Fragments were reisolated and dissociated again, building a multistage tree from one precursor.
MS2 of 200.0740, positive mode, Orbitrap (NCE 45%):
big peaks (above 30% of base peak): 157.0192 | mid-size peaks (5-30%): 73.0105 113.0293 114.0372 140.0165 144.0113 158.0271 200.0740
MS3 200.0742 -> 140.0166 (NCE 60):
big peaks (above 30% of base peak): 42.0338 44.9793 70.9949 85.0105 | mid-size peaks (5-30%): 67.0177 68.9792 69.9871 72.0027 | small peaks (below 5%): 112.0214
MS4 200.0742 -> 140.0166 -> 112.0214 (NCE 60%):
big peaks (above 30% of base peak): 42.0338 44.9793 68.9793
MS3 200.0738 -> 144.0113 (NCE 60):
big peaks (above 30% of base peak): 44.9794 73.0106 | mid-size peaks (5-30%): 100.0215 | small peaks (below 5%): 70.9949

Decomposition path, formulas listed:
C9H14NO2S+ -(C3H8O)-> C6H6NOS+ -(CO)-> C5H6NS+
C9H14NO2S+ -(C4H8)-> C5H6NO2S+
adduct	[M+H]+
formula	C9H13NO2S
smiles	Cc1nc(CC(C)C)sc1C(=O)O
name	4-methyl-2-(2-methylpropyl)-1,3-thiazole-5-carboxylic acid
